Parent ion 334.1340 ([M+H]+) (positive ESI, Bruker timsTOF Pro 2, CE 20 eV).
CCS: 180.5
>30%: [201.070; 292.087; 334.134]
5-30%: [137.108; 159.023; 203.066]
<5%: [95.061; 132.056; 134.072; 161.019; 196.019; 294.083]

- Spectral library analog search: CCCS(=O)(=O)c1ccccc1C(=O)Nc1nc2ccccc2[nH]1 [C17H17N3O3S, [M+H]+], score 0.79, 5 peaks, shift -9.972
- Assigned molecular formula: C15H19N5O2S
- For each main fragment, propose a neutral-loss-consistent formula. 292.087 C12H14N5O2S+, 201.070 C8H13N2O2S+, 137.108 C8H13N2+, 95.061 C5H7N2+
- In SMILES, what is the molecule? Cc1nn(C(C)C)c(C)c1S(=O)(=O)N(C)c1cc(C#N)ccn1
- Library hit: N-(4-cyanopyridin-2-yl)-N,3,5-trimethyl-1-(propan-2-yl)-1H-pyrazole-4-sulfonamide
